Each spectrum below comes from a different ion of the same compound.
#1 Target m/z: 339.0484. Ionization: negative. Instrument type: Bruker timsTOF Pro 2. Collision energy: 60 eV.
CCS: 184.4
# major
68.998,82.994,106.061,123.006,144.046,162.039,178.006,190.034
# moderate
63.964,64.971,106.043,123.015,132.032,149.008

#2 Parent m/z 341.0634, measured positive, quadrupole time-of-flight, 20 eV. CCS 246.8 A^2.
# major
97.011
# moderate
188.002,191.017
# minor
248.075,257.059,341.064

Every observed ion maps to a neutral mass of 340.0557 from 339.0484 as [M-H]-; 340.0561 from 341.0634 as [M+H]+.
Q: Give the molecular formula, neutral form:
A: C14H16N2O4S2
Q: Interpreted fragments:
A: from the [M-H]- precursor, 190.034 C10H8NOS-; 162.039 C9H8NS-; 144.046 C9H6NO-; 82.994 C4H3S-; 64.971 HO2S-
Q: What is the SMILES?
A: N(Cc1ccsc1)(C(=O)c1coc(S(=O)(=O)NC)c1)C1CC1
